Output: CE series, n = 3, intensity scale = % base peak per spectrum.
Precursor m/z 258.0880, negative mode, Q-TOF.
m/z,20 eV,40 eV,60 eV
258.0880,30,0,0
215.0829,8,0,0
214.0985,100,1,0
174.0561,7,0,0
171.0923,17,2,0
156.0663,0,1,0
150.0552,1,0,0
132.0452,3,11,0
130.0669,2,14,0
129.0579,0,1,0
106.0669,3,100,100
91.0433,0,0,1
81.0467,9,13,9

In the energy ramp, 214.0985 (C12H12N3O-) starts as the base peak and 106.0669 (C7H8N-) ends as it.
Adduct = [M-H]-
Fragments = 214.0985 C12H12N3O-, 132.0452 C8H6NO-, 106.0669 C7H8N-, 81.0467 C4H5N2-
Formula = C13H13N3O3
Smiles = Cc1cc(C(=O)Nc2ccc(C(=O)O)c(C)c2)n[nH]1
